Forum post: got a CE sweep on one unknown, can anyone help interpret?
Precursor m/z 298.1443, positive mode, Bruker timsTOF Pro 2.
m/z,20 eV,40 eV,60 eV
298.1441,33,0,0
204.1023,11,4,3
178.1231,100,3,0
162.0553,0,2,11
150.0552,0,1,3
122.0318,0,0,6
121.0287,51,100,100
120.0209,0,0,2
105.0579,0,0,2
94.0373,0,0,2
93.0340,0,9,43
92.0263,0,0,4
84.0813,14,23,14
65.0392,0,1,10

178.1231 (C11H16NO+) dominates at low energy and 121.0287 (C7H5O2+) at high energy.
- Note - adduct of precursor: [M+H]+
- Formula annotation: C18H19NO3
- Annotation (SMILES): O=C(c1ccccc1O)N1CCC(Oc2ccccc2)CC1
